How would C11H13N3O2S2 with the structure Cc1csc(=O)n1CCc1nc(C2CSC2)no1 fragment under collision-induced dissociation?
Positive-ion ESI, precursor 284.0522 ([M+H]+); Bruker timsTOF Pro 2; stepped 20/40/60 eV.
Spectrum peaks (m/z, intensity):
major (>30%): 169.0437 [C7H9N2OS+]; 115.0329 [C4H7N2S+]; 284.0527 [C11H14N3O2S2+]; 170.0276 | moderate (5-30%): 116.0169 [C4H6NOS+]; 73.0107 [C3H5S+]; 151.0331 [C7H7N2S+]; 127.0330 [C5H7N2S+]; 171.0353; 100.0218 [C4H6NS+]
CCS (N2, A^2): 154.0
